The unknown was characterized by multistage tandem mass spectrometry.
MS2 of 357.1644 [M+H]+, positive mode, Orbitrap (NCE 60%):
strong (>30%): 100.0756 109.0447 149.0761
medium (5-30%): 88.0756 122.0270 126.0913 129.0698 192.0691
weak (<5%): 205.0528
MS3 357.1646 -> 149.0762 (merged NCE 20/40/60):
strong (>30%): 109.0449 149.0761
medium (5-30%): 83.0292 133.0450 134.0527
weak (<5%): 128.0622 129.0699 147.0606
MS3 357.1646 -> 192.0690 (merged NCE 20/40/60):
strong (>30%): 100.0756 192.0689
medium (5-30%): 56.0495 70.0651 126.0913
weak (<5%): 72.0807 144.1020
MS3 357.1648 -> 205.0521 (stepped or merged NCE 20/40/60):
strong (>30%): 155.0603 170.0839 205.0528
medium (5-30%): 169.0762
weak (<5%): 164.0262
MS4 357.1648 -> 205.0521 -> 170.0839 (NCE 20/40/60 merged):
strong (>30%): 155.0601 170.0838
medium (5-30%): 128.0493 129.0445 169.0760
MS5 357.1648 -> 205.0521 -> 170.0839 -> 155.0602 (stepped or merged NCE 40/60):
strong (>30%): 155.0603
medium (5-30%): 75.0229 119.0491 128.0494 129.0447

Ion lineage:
C17H26FN2O3S+ -(C7H16N2O3S)-> C10H10F+
C17H26FN2O3S+ -(C10H12FN)-> C7H14NO3S+
Neutral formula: C17H25FN2O3S. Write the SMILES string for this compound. O=S(=O)(CCCN1CCOCC1)NC1CCCc2ccc(F)cc21.
